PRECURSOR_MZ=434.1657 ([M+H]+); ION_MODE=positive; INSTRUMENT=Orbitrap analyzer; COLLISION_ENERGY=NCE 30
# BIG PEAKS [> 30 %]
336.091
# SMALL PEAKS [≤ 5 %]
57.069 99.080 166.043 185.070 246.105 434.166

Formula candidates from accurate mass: C17H29Cl2N7S (+0.5 ppm), C14H25FN9O2PS (+2.5 ppm), C23H23N5O2S (+2.7 ppm), C18H29FN3O4PS (-3.7 ppm); 81 CHNOPSFCl formulas within 5 ppm. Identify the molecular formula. C23H23N5O2S. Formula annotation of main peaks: 336.091 C17H14N5OS+; 246.105 C13H16N3S+. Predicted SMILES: CC(C)(C)CC(=O)Nc1cc(-c2cccs2)nn1-c1nc(=O)cc(-c2ccccc2)[nH]1.
